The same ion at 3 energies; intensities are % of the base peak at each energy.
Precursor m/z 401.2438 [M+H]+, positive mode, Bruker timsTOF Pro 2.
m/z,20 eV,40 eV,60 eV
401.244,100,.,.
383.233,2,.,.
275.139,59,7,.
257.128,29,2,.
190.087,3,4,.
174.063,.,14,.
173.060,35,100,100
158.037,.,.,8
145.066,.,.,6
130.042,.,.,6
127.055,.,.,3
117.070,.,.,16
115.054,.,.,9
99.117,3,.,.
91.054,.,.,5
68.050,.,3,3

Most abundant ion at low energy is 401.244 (C23H33N2O4+); at high energy it is 173.060 (C11H9O2+).
Which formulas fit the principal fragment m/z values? 275.139 C15H19N2O3+, 257.128 C15H17N2O2+, 173.060 C11H9O2+, 117.070 C9H9+
Empirical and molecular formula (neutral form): C23H32N2O4
SMILES: CCc1oc2ccccc2c1C(=O)NC1CN(C(=O)C(C)C(CC)CC)CC1O
